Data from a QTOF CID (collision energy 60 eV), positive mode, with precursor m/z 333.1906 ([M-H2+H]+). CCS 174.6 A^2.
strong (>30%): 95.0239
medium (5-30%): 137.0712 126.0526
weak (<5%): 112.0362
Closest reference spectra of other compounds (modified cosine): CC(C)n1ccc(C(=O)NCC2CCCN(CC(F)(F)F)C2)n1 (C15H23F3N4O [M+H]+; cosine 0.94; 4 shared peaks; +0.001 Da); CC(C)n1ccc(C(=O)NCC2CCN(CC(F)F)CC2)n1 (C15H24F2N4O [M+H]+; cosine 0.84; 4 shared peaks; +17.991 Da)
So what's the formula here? C17H26N4O3
Structure, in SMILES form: O=C(CC1CCCCO1)NC1CCCN(c2nccn(C)c2=O)C1
